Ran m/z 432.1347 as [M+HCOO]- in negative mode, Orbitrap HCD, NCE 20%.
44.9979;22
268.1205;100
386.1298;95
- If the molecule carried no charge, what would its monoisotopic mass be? 387.1365
- Formulas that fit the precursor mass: C18H21N5O3S (0.0 ppm), C15H25ClF3N3OS (+1.6 ppm), C13H24F3N5OS2 (-2.4 ppm), C18H19ClFN7 (-2.5 ppm), C20H22ClF4N (-3.1 ppm); 55 CHNOPSFCl formulas within 5 ppm
- What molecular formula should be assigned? C18H21N5O3S
- Tentative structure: Cc1nn(C2CCS(=O)(=O)C2)c(C)c1NC(=O)c1ccc2c(c1)ncn2C
